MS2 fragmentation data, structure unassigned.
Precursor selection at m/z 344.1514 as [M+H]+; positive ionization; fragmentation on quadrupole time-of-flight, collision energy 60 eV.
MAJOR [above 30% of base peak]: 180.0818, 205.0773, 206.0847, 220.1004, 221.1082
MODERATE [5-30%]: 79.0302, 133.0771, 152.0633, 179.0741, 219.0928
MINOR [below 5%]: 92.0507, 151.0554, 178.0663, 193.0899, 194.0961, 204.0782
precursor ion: C20H18N5O+
formula: C20H17N5O
groups: amide; benzene ring; imidazole
smiles: Cn1c(C(NC(=O)c2cnccn2)c2ccccc2)nc2ccccc21
